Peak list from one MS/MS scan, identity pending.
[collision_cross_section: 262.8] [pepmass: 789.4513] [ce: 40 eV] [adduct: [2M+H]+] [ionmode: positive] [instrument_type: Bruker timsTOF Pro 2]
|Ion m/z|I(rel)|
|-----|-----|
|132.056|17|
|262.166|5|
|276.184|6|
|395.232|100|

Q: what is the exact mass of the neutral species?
394.2230
What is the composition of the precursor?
C40H53N16O2+
Key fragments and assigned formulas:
395.232 C20H27N8O+, 262.166 C13H20N5O+, 132.056 C7H6N3+
Interpret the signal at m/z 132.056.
C7H6N3+
Which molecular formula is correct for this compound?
C20H26N8O
Ring/double-bond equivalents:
12
Substructures:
amide; secondary amine; pyrrolidine; pyrazole; pyrimidine
Compound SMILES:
Cc1nc(C(=O)N(C)C)nc(N2CCC(NCc3cnn4ncccc34)C2)c1C
